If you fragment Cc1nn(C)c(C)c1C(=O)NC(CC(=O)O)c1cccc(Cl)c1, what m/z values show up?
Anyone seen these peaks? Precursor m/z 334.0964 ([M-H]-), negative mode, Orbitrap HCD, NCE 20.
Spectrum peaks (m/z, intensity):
152.0827 / 100%; 334.0962 / 68%; 140.0469 / 10%; 181.0060 / 5%; 41.9985 / 5%
